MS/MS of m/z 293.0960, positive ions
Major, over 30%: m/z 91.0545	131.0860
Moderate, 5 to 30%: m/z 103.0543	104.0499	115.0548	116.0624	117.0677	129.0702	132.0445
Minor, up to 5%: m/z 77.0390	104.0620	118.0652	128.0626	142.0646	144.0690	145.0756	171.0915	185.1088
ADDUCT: [M+H]+
FORMULA: C14H16N2O3S
GROUPS: sulfone, benzene ring
SMILES: C1CC1C(c1ccccc1)c1nc(CS(C)(=O)=O)no1
NAME: 5-[cyclopropyl(phenyl)methyl]-3-(methanesulfonylmethyl)-1,2,4-oxadiazole
INSTRUMENT: Bruker timsTOF Pro 2
COLLISION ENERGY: 40 eV
CCS: 164.1
